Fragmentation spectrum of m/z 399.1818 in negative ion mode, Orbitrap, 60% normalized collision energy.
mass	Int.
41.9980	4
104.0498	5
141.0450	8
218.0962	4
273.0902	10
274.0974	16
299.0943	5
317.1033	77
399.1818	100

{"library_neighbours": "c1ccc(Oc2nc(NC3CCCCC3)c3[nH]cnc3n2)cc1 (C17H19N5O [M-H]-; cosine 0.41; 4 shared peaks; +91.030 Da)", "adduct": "[M-H]-", "candidate_formulas": "C24H24N4O2 (-2.1 ppm), C19H27F3N4S (-4.4 ppm), C18H30Cl2N6 (-4.6 ppm), C21H25FN4O3 (-5.0 ppm); 53 CHNOPSFCl formulas within 5 ppm", "formula": "C24H24N4O2", "fragments": "317.1033 C18H13N4O2-; 274.0974 C17H12N3O-; 41.9980 CNO-", "smiles": "c1(C)ccc(-n2[nH]c3c(cnc4ccc(C(=O)NC5CCCCC5)cc43)c2=O)cc1"}
